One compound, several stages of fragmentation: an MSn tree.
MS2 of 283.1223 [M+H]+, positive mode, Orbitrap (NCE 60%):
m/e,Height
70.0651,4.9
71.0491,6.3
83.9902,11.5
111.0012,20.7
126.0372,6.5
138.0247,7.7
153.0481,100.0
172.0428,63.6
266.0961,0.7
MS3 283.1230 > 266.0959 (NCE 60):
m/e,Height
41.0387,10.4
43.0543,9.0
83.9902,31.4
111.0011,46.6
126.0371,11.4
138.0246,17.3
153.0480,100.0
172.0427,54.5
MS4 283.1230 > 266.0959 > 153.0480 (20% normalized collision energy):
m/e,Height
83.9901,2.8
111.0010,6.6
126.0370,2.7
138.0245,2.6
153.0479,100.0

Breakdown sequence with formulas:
C12H19N4O2S+ -(H3N)-> C12H16N3O2S+ -(C5H7NO2)-> C7H9N2S+
{"formula": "C12H18N4O2S", "smiles": "CC(C)c1nc(C(=O)NC2CCN(C(N)=O)C2)cs1", "name": "N-(1-carbamoylpyrrolidin-3-yl)-2-(propan-2-yl)-1,3-thiazole-4-carboxamide"}
